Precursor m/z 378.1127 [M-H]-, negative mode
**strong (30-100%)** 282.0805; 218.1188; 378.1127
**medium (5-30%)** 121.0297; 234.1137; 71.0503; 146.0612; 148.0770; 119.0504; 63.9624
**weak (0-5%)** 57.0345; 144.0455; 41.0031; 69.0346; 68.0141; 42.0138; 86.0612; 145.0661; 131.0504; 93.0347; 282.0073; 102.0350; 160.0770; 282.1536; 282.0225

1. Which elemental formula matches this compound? C17H21N3O5S
2. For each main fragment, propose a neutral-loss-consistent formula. 282.0805 C13H16NO4S-, 218.1188 C13H16NO2-, 148.0770 C9H10NO-, 146.0612 C9H8NO-, 71.0503 C4H7O-, 63.9624 O2S-, 57.0345 C3H5O-
3. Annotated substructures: amide, sulfonamide, benzene ring
4. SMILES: Cc1cc(NS(=O)(=O)c2cccc(C(=O)N3CCOCC(C)C3)c2)no1
5. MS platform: Orbitrap ID-X, MSn scans merged into one pseudo-MS2
6. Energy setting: stepped or merged NCE 20/30/40/60
